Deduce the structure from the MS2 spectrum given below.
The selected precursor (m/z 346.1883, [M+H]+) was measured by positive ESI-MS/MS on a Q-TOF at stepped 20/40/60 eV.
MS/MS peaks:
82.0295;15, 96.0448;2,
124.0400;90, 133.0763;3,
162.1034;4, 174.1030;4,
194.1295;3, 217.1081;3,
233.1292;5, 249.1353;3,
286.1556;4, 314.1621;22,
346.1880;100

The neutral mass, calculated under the [M+H]+ assumption, is 346.1883 - 1.0073 = 345.1810 Da.
Filtering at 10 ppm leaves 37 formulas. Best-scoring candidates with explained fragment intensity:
C17H23N5O3 +2.7 ppm, 100%
C11H24N9O2P +5.7 ppm, 100%
C12H21F2N9O -7.8 ppm, 98%
Equal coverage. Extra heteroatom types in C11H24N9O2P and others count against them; C17H23N5O3 stands (+2.7 ppm, RDBE 9).
What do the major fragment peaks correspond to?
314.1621 C16H20N5O2+, loss of methanol (CH4O)
233.1292 C13H17N2O2+, loss of C4H7N3O
194.1295 C10H16N3O+, loss of C7H8N2O2
174.1030 C10H12N3+, loss of C7H12N2O3
162.1034 C9H12N3+, loss of C8H12N2O3
124.0400 C6H6NO2+, loss of C11H18N4O
82.0295 C4H4NO+, loss of C13H20N4O2
Fragment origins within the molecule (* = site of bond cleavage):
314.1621 *Cc1n[nH]c(C2CN(C(=O)c3nc(C)oc3C)CC2C2CC2)n1
233.1292 *C1CN(C(=O)c2nc(C)oc2C)CC1C1CC1
124.0400 *C(=O)c1nc(C)oc1C
The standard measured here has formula C17H23N5O3 and structure COCc1n[nH]c(C2CN(C(=O)c3nc(C)oc3C)CC2C2CC2)n1.
